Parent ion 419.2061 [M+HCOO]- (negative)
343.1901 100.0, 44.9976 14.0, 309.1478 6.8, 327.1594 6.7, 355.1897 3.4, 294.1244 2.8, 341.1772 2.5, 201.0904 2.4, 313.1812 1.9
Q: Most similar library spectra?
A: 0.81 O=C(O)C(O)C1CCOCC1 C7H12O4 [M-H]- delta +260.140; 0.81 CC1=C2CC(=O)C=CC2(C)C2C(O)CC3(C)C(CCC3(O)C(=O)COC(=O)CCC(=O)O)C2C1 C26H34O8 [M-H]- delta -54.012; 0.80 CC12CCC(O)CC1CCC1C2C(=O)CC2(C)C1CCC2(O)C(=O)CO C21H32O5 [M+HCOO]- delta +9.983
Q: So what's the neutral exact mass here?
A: 374.2093
Q: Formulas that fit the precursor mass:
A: C17H34Cl2F2N2 (+3.2 ppm), C18H26N6O3 (+3.4 ppm), C22H30O5 (-3.8 ppm), C18H26F4N4 (-3.9 ppm); 26 CHNOPSFCl formulas within 5 ppm
Q: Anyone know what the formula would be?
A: C22H30O5
Q: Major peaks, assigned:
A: 343.1901 C21H27O4-, 327.1594 C20H23O4-, 309.1478 C20H21O3-
Q: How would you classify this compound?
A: Hydroxysteroids
Q: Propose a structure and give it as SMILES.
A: C12=CC(=O)C=CC1(C)C1C(O)CC3(C)C(CCC3(O)C(=O)CO)C1CC2C
Q: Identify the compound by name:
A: methylprednisolone
Q: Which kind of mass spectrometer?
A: Orbitrap ID-X
Q: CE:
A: NCE 30
